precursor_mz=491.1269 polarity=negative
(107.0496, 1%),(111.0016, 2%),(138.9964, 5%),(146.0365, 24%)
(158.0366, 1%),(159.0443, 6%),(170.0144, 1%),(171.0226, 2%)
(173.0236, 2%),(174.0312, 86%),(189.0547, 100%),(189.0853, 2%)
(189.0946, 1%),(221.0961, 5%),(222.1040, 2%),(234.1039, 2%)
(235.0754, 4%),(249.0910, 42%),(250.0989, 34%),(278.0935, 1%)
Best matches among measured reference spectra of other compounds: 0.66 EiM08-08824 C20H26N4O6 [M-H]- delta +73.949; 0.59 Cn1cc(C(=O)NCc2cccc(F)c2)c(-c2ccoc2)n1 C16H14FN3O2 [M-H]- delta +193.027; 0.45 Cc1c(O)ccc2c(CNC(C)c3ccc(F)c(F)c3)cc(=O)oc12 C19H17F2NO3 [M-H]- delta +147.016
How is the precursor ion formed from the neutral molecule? [M-H]-
Empirical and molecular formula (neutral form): C26H24N2O6S
Ion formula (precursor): C26H23N2O6S-
Which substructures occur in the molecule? ester, lactam, ketone, methoxy, benzene ring, thiazole
SMILES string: COC(=O)c1sc(N2C(=O)C(=O)C(=C(O)c3ccc(OC)c(C)c3)C2c2ccc(C)cc2)nc1C
Instrument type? Orbitrap ID-X
Energy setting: 60% (normalized)
